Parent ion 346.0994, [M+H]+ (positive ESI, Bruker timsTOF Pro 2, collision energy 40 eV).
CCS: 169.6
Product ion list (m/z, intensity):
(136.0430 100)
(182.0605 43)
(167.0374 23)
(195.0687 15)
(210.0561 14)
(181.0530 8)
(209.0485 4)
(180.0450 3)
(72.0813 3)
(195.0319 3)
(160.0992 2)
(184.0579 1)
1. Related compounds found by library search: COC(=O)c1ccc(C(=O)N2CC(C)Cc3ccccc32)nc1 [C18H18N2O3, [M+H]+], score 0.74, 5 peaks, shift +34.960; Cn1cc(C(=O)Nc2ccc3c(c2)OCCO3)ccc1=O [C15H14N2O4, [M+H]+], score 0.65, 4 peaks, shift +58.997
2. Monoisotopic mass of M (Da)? 345.0914
3. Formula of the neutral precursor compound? C14H20ClN3O3S
4. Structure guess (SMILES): CCS(=O)(=O)N(C)CC(=O)N1CCN(C)c2ccc(Cl)cc21
